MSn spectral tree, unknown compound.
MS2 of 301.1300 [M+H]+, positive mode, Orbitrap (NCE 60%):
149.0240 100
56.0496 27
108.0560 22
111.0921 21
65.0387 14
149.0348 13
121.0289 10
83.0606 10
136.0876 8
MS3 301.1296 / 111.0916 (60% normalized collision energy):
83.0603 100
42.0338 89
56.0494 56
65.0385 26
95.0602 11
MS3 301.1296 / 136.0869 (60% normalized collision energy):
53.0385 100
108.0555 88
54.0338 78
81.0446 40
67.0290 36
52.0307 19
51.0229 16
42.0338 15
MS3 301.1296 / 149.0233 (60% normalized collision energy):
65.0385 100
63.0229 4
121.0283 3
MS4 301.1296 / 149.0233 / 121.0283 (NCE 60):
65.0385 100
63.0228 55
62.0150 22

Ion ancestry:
C15H17N4O3+, minus C9H6N2O3 gives C6H11N2+
C15H17N4O3+, minus C8H7NO3 gives C7H10N3+
C15H17N4O3+, minus C7H12N4 gives C8H5O3+, minus CO gives C7H5O2+
Q: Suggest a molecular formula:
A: C15H16N4O3
Q: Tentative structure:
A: CCn1cc(C=NNC(=O)c2ccc3c(c2)OCO3)c(C)n1
